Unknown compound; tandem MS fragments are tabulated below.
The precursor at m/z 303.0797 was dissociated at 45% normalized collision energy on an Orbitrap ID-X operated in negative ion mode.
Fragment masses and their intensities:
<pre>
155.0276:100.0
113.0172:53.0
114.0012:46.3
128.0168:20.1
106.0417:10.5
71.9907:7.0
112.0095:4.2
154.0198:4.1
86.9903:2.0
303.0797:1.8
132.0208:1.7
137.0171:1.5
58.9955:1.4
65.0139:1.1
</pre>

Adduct [M-H]- -> M = 303.0797 + 1.0073 = 304.0870 Da
Of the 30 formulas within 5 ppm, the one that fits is C15H16N2O3S (-3.9 ppm, RDBE 9).
Interpretation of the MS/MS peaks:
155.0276 C6H7N2OS-, loss of C9H8O2
154.0198 C6H6N2OS-, loss of C9H9O2
128.0168 C5H6NOS-, loss of C10H9NO2
113.0172 C4H5N2S-, loss of C11H10O3
112.0095 C4H4N2S-, loss of C11H11O3
106.0417 C7H6O-, loss of C8H9N2O2S
Substructure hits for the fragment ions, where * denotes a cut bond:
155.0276 *Nc1nc(C)c(C(C)=O)s1
154.0198 *Nc1nc(C)c(C(C)=O)s1
113.0172 *Nc1nc(C)c(*)s1
112.0095 *Nc1nc(C)c(*)s1
Hence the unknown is COc1ccc(CC(=O)Nc2nc(C)c(C(C)=O)s2)cc1, corresponding to C15H16N2O3S.
